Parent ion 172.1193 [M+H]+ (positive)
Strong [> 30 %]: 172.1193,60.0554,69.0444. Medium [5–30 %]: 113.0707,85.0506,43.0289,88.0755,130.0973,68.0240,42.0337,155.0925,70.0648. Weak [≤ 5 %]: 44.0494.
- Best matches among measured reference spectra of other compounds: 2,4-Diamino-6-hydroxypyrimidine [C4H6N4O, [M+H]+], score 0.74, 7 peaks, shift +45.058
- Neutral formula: C6H13N5O
- Report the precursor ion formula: C6H14N5O+
- Which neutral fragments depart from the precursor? C4H9NO (morpholine) to 85.0506
- Degrees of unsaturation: 3
- SMILES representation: N=C(N=C(N)N)N1CCOCC1
- Which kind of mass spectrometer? Orbitrap ID-X, MSn scans merged into one pseudo-MS2
- Energy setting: merged NCE 20/30/40/60
